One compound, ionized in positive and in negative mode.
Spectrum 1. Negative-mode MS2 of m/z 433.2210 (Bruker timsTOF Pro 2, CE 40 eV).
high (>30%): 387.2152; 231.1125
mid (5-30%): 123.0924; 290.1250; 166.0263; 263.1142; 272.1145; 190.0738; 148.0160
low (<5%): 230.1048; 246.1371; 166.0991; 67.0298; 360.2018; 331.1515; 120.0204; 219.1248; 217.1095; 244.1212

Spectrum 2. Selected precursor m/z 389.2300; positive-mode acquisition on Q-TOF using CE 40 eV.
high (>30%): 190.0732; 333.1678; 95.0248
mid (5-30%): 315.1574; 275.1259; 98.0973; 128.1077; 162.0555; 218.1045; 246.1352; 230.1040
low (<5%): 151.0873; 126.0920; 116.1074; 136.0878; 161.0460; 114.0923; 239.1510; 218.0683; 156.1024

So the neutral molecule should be 388.2228 from 433.2210 as [M+HCOO]-; 388.2227 from 389.2300 as [M+H]+.
{"formula": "C19H28N6O3", "fragments": "from the [M+HCOO]- precursor, 387.2152 C19H27N6O3-, 272.1145 C13H14N5O2-, 263.1142 C12H15N4O3-, 190.0738 C8H8N5O-, 123.0924 C7H11N2-", "smiles": "CC1CN(C(=O)Cn2cc(NC(=O)c3cnn(C(C)(C)C)c3)cn2)CC(C)O1"}
